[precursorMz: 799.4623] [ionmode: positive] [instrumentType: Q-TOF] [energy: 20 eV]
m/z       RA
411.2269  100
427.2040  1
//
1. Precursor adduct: [2M+Na]+
2. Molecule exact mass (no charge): 388.2362
3. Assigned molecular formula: C22H32N2O4
